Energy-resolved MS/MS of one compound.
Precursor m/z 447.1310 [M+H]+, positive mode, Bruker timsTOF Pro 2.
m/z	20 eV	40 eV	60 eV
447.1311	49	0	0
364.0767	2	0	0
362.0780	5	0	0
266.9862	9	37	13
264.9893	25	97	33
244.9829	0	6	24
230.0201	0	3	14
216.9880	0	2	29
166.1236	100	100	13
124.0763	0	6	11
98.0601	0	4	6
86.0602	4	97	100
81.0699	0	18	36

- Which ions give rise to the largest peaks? 264.9893 C13H7ClFOS+, 86.0602 C4H8NO+, 81.0699 C6H9+
- Give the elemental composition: C23H24ClFN2O2S
- Any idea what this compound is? 2-[(4-chlorophenyl)sulfanyl]-6-fluoro-N-[4-(2-oxopyrrolidin-1-yl)cyclohexyl]benzamide
- SMILES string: O=C(NC1CCC(N2CCCC2=O)CC1)c1c(F)cccc1Sc1ccc(Cl)cc1
